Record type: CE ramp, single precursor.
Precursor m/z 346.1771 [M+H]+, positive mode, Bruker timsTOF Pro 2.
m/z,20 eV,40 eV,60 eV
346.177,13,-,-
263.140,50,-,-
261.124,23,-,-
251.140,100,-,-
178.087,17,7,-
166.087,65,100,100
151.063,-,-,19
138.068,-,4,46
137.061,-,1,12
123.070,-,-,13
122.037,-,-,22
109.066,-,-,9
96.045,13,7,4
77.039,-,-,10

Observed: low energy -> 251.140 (C13H19N2O3+) base peak; high energy -> 166.087 (C9H12NO2+) base peak.
FORMULA: C18H23N3O4
SMILES: COc1cc(OC)cc(N2CCC(N(C)Cc3cnoc3C)C2=O)c1
